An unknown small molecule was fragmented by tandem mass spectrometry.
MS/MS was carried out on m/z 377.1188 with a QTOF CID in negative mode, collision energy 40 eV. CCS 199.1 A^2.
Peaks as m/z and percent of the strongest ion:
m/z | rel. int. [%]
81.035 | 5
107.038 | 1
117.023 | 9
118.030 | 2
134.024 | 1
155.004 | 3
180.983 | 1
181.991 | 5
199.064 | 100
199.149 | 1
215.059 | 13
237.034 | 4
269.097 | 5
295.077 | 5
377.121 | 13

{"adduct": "[M-H]-", "formula": "C18H22N2O5S", "smiles": "c1cc(NC(=O)c2ccc(C)o2)ccc1S(=O)(=O)N1CC(C)OC(C)C1"}
